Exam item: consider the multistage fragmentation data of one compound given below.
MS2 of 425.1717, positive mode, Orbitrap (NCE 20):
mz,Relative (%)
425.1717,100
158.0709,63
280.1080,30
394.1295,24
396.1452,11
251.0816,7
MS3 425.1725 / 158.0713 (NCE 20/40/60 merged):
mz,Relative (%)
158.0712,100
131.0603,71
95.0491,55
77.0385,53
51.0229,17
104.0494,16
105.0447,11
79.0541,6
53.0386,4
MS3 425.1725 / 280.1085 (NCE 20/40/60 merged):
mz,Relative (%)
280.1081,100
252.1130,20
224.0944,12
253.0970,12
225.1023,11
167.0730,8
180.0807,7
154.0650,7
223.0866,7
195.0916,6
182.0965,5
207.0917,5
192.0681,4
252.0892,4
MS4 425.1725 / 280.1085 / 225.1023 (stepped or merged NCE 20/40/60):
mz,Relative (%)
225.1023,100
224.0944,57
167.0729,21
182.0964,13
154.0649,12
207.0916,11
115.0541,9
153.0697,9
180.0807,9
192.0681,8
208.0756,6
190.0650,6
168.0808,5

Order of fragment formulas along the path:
C24H21N6O2+, minus C15H13N3O2 gives C9H8N3+
C24H21N6O2+, minus C8H7N3 gives C16H14N3O2+, minus C2HNO gives C14H13N2O+
- Selected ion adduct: [M+H]+
- What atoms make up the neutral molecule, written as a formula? C24H20N6O2
- Translate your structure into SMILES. Cc1ccc(-c2cc(C(=O)NCc3nncn3-c3ccccc3)c3c(C)noc3n2)cc1
